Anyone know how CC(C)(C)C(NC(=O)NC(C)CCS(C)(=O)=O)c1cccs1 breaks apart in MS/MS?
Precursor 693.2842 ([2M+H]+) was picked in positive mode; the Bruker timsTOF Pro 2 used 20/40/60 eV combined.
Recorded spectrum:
| m/z | rel. int. | ion |
|---|---|---|
| 86.096 | 138 | C5H12N+ |
| 135.048 | 76 | C5H11O2S+ |
| 152.075 | 346 | C5H14NO2S+ |
| 153.074 | 872 | C9H13S+ |
| 155.070 | 51 |  |
| 347.146 | 999 | C15H27N2O3S2+ |
Ion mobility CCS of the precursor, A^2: 255.3
